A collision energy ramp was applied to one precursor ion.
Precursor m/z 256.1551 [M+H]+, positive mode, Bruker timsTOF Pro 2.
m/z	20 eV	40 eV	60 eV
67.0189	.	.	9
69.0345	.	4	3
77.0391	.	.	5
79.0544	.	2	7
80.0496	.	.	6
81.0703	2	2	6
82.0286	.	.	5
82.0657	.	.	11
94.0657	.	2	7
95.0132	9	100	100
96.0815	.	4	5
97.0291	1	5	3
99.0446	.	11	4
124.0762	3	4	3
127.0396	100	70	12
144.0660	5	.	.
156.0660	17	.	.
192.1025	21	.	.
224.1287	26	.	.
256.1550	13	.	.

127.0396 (C6H7O3+) rules the low-energy spectrum, and 95.0132 (C5H3O2+) rules the high-energy one.
Identify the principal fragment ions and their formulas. 224.1287 C12H18NO3+; 192.1025 C11H14NO2+; 156.0660 C7H10NO3+; 127.0396 C6H7O3+; 99.0446 C5H7O2+; 95.0132 C5H3O2+; 82.0657 C5H8N+. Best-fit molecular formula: C13H21NO4. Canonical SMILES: COC(=O)C1(C(=O)N2CCC(C)C(OC)C2)CC1.
